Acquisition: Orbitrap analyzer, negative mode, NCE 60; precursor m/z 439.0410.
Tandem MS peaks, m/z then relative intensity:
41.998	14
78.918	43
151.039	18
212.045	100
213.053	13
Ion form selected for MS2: [M-H]-. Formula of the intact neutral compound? C20H17BrN4O3. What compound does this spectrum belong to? N-[(4-BROMOPHENYL)METHYL]-3-(4-METHOXYBENZAMIDO)PYRAZINE-2-CARBOXAMIDE. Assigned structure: c1cnc(C(=O)NCc2ccc(Br)cc2)c(NC(=O)c2ccc(OC)cc2)n1.
